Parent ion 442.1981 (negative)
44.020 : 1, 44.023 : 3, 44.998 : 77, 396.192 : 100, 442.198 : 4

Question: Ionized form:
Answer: [M+HCOO]-
Question: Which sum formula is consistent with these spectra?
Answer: C22H27N3O4
Question: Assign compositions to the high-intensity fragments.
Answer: 396.192 C22H26N3O4-; 44.998 CHO2-
Question: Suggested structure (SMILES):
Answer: Cc1cc(C)c(C(=O)N2CCC(CC(=O)NCc3ccc4c(c3)OCO4)CC2)[nH]1
Question: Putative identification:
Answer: N-[(2H-1,3-BENZODIOXOL-5-YL)METHYL]-2-[1-(3,5-DIMETHYL-1H-PYRROLE-2-CARBONYL)PIPERIDIN-4-YL]ACETAMIDE
Question: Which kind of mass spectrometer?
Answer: Orbitrap ID-X
Question: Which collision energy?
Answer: NCE 15%
